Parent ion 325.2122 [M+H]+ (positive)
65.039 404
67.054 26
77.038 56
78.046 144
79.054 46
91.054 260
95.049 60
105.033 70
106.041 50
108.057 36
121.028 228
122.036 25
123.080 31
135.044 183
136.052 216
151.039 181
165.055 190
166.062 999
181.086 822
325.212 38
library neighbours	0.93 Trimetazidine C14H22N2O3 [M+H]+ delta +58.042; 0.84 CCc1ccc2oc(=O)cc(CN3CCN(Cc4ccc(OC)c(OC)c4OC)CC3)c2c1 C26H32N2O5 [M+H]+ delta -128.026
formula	C17H28N2O4
fragments	181.086 C10H13O3+; 166.062 C9H10O3+; 165.055 C9H9O3+; 136.052 C8H8O2+; 135.044 C8H7O2+; 121.028 C7H5O2+; 91.054 C7H7+; 65.039 C5H5+
smiles	COc1ccc(CNCCCN2CCOCC2)c(OC)c1OC
instrument	Orbitrap ID-X, MSn scans merged into one pseudo-MS2
collision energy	stepped or merged NCE 20/30/40/60
